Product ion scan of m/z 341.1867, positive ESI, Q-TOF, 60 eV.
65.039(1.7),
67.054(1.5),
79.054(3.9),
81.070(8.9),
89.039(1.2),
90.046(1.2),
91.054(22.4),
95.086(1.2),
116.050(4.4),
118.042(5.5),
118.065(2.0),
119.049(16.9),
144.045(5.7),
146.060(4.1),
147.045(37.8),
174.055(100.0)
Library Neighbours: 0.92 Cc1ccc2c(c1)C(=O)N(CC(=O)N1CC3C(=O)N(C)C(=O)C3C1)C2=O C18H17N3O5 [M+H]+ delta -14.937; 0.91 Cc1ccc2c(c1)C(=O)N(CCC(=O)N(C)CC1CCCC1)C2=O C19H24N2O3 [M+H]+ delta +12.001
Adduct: [M+H]+
Neutral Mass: 340.1787
Formula: C20H24N2O3
Smiles: Cc1ccc2c(c1)C(=O)N(CC(=O)N1CCCC1C1CCCC1)C2=O
